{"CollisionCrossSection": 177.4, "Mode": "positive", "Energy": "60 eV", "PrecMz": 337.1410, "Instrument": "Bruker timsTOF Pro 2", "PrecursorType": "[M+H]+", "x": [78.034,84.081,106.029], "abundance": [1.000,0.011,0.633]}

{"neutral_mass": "336.1335", "precursor_ion": "C17H17N6O2+", "fragments": "106.029 C6H4NO+, 78.034 C5H4N+", "formula": "C17H16N6O2", "rdbe": "13", "groups": "amide; pyridine; piperidine; pyrimidine", "smiles": "n1cccc(C(=O)N2CCCCC2c2nc(-c3ncccn3)no2)c1"}
